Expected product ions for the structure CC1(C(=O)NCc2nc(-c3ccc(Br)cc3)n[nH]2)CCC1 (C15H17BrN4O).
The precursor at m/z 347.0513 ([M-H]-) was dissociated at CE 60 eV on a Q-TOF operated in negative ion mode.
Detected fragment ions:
112.076(100%) C6H10NO-
221.968(31%) C8H5BrN3-
84.045(30%) C4H6NO-
319.016(16%)
78.918(13%) Br-
95.050(10%) C6H7O-
251.977(9%)
CCS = 183.0
